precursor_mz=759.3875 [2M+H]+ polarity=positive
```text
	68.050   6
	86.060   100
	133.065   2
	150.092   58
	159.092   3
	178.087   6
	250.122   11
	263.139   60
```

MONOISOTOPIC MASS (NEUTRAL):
379.1896
Formula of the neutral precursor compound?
C22H25N3O3
Q: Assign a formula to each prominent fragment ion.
263.139 C14H19N2O3+, 250.122 C17H16NO+, 178.087 C10H12NO2+, 159.092 C10H11N2+, 150.092 C9H12NO+, 86.060 C4H8NO+, 68.050 C4H6N+
Can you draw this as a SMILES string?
COc1ccc(C(CNC(=O)C2CC(O)CN2)c2c[nH]c3ccccc23)cc1
Instrument:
Bruker timsTOF Pro 2
Which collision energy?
60 eV
CCS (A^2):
275.5
